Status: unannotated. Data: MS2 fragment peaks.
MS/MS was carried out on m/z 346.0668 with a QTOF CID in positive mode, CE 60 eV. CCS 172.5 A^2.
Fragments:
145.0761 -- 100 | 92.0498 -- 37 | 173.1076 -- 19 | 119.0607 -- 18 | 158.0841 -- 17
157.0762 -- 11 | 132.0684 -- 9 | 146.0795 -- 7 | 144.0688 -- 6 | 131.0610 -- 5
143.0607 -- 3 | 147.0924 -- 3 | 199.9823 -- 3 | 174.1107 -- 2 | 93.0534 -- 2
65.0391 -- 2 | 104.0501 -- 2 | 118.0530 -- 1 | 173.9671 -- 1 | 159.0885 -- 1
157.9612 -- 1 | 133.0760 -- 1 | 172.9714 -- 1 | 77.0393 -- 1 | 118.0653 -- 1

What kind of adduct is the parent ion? [M+H]+
Precursor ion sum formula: C15H17BrN5+
Which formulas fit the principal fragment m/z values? 173.1076 C11H13N2+, 158.0841 C10H10N2+, 157.0762 C10H9N2+, 145.0761 C9H9N2+, 119.0607 C7H7N2+
What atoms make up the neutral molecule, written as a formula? C15H16BrN5
Which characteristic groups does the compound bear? aniline nitrogen; benzene ring; imidazole; pyrimidine; aryl bromide
Annotation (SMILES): CCn1c(C(C)Nc2ncc(Br)cn2)nc2ccccc21
